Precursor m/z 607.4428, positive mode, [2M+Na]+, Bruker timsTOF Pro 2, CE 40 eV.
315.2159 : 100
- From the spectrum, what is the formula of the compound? C16H28N4O
